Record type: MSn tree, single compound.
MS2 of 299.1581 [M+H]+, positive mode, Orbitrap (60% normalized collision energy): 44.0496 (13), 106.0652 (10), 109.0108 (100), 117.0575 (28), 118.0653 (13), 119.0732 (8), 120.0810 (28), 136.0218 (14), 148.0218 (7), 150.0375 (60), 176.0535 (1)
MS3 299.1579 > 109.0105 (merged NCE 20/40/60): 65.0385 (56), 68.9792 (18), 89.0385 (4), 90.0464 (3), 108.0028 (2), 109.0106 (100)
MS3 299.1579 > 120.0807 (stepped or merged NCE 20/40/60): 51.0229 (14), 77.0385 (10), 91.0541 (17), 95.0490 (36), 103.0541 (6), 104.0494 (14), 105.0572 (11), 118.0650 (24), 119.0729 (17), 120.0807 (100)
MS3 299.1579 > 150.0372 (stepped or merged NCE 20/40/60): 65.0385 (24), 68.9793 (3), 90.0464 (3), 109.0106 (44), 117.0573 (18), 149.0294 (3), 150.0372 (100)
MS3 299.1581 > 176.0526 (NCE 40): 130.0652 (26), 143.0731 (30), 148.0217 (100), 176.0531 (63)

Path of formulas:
C18H23N2S+ -(C12H18N2)-> C6H5S+
C18H23N2S+ -(C10H13NS)-> C8H10N+
C18H23N2S+ -(C10H15N)-> C8H8NS+
C18H23N2S+ -(C8H13N)-> C10H10NS+
Proposed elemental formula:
C18H22N2S
Suggested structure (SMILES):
c1(C)cc(C)ccc1Sc1ccccc1N1CCNCC1
Assigned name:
Vortioxetine
